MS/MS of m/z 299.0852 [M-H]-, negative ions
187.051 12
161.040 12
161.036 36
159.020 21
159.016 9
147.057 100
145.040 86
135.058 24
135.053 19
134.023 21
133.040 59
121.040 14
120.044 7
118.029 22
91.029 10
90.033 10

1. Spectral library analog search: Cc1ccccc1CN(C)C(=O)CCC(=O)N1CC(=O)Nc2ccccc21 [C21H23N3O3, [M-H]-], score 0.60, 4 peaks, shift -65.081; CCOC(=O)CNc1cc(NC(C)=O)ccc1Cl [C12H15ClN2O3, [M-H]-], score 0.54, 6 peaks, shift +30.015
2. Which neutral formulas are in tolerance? C13H14F2N2O4 (+1.0 ppm), C11H16F4N2OS (+1.8 ppm), C10H21ClN2O4S (+4.7 ppm), C12H12N8S (+6.4 ppm), C13H15ClF2N4 (-9.5 ppm); 49 CHNOPSFCl formulas within 10 ppm
3. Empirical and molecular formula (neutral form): C13H14F2N2O4
4. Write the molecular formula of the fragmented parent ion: C13H13F2N2O4-
5. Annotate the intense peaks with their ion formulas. 147.057 C8H7N2O-
6. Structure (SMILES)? O=C(CCOCC(F)F)Nc1ccc2c(c1)OCC(=O)N2
7. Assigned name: 3-(2,2-difluoroethoxy)-N-(3-oxo-3,4-dihydro-2H-1,4-benzoxazin-7-yl)propanamide
8. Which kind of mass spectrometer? Bruker timsTOF Pro 2
9. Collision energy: 60 eV
10. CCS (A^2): 169.3
